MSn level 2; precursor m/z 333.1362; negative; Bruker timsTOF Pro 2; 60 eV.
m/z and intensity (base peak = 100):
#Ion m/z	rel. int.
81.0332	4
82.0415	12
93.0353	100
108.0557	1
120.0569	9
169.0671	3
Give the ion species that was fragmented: [M-H]-. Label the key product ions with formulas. 169.0671 C12H9O-, 120.0569 C6H6N3-, 93.0353 C6H5O-, 82.0415 C3H4N3-, 81.0332 C5H5O-. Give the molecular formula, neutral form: C19H18N4O2. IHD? 13. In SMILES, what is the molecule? O=C(NC1CCc2ncnn2C1)c1ccc(Oc2ccccc2)cc1. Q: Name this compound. 4-phenoxy-N-{5H,6H,7H,8H-[1,2,4]triazolo[1,5-a]pyridin-6-yl}benzamide.
